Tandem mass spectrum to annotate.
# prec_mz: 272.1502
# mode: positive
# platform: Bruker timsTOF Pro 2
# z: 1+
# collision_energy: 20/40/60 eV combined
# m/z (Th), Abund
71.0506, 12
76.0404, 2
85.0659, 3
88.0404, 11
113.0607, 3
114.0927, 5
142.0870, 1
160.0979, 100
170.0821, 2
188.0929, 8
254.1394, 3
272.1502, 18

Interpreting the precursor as [M+H]+ gives M = 272.1502 - 1.0073, i.e. 271.1429 Da.
Candidates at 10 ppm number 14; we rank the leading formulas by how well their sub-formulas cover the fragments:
C13H21NO5 +3.5 ppm, 100%
C7H22N5O4P +7.3 ppm, 97%
C11H18FN5O2 -5.6 ppm, 93%
C8H19F2N5O3 -9.9 ppm, 88%
C11H23F2NO2S +4.3 ppm, 30%
Top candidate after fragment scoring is C13H21NO5 at +3.5 ppm with RDBE 4.
Major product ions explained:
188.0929 C8H14NO4+, loss of C5H8O
160.0979 C7H14NO3+, loss of C6H8O2
114.0927 C6H12NO+, loss of C7H10O4
88.0404 C3H6NO2+, loss of C10H16O3
71.0506 C4H7O+, loss of C9H15NO4
For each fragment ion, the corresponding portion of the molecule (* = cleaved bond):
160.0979 *N(CC(=O)O)C1CCOCC1
114.0927 *CN(*)C1CCOCC1
71.0506 *C1CCCO1
The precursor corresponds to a C13H21NO5 species with structure C1(CC(=O)N(CC(=O)O)C2CCOCC2)CCCO1.
